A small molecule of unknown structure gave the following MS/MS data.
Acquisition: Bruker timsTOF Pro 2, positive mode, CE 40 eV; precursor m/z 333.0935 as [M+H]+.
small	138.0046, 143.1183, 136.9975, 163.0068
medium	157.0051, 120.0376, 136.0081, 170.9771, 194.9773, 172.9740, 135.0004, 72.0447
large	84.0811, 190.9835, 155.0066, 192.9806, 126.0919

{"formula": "C15H19Cl2FN2O", "smiles": "CC(=O)N1CCC(NC(C)c2c(Cl)ccc(F)c2Cl)CC1"}
